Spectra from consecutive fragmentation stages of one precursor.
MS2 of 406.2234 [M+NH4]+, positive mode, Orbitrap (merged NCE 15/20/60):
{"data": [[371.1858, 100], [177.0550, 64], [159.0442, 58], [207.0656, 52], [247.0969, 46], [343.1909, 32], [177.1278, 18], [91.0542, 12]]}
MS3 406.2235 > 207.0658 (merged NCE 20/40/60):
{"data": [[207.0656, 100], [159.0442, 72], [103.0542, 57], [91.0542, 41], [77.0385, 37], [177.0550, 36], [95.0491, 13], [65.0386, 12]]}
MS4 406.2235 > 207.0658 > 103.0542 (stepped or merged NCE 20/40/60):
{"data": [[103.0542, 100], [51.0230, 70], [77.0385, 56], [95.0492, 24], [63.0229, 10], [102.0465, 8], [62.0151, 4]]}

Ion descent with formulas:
C22H32NO6+ -(C11H21NO2)-> C11H11O4+ -(C3H4O4)-> C8H7+
Q: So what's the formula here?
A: C22H28O6
Q: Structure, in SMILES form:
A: c1(C)c2c(c(O)c(CC=C(C)CCC=C(C)CCC(=O)O)c1OC)C(=O)OC2
Q: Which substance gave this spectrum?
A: Mycophenolic acid IV
